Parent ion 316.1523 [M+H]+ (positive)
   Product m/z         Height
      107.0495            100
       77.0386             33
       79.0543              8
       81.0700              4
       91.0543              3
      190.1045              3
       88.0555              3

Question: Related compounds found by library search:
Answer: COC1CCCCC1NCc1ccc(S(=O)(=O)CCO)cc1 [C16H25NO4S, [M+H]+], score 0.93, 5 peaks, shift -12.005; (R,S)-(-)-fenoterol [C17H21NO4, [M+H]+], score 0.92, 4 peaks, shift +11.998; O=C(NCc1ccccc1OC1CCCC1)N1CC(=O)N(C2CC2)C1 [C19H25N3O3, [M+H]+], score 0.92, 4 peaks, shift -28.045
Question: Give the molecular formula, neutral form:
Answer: C16H20F3NO2
Question: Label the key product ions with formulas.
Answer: 107.0495 C7H7O+; 91.0543 C7H7+; 81.0700 C6H9+; 79.0543 C6H7+; 77.0386 C6H5+
Question: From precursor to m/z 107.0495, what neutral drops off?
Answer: C9H14F3NO
Question: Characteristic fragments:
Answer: 107.0495 = hydroxybenzyl, 91.0543 = benzyl/tropylium, 77.0386 = phenyl
Question: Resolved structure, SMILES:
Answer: CN(Cc1ccc(O)cc1)C(=O)C1CCCCC1C(F)(F)F
Question: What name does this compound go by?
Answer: N-[(4-hydroxyphenyl)methyl]-N-methyl-2-(trifluoromethyl)cyclohexane-1-carboxamide
Question: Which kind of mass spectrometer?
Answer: Bruker timsTOF Pro 2
Question: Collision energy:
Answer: 60 eV
Question: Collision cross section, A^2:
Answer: 165.9
